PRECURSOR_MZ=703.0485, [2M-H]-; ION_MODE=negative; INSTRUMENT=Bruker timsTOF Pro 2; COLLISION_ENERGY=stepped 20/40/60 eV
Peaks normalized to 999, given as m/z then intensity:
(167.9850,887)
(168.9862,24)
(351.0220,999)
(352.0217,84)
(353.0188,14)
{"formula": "C11H11F3N4O2S2", "smiles": "O=C(Nc1nnc(C(F)(F)F)s1)NC(CCO)c1cccs1", "name": "1-[3-hydroxy-1-(thiophen-2-yl)propyl]-3-[5-(trifluoromethyl)-1,3,4-thiadiazol-2-yl]urea"}
